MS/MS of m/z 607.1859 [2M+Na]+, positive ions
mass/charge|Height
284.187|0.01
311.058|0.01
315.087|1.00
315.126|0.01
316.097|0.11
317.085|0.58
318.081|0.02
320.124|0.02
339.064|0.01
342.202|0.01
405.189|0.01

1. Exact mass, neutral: 292.0979
2. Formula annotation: C15H17ClN2O2
3. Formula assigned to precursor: C30H34Cl2N4NaO4+
4. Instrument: Bruker timsTOF Pro 2
5. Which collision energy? 40 eV
6. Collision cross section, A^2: 239.6
